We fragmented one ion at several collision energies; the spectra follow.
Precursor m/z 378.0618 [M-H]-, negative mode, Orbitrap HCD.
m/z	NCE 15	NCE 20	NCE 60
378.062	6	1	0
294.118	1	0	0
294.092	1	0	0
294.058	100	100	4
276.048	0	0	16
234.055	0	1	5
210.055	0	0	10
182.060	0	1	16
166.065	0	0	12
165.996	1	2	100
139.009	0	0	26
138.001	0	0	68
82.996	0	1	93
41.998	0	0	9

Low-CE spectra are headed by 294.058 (C17H12NO2S-); high-CE spectra are headed by 165.996 (C7H4NO2S-).
fragments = 294.058 C17H12NO2S-; 276.048 C17H10NOS-; 210.055 C13H8NO2-; 182.060 C12H8NO-; 166.065 C12H8N-; 165.996 C7H4NO2S-; 139.009 C6H5NOS-; 138.001 C6H4NOS-
formula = C21H17NO2S2
smiles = O=C(NCC(O)(c1ccsc1)c1cccs1)c1cccc2ccccc12
